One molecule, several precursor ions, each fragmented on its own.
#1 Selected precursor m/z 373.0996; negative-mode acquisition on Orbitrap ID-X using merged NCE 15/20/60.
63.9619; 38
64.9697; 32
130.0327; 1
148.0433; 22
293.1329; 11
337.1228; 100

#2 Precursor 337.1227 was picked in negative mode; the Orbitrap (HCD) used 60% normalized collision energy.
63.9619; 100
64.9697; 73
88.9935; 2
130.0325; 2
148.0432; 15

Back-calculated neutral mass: 338.1302 from 373.0996 as [M+Cl]-; 338.1300 from 337.1227 as [M-H]-.
1. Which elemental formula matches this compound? C16H22N2O4S
2. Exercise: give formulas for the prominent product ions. from the [M+Cl]- precursor, 337.1228 C16H21N2O4S-, 293.1329 C15H21N2O2S-, 148.0433 C5H10NO2S-, 64.9697 HO2S-, 63.9619 O2S-
3. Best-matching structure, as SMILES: C1CCC(C(=O)O)CN1S(=O)(=O)N(Cc1ccccc1)C1CC1
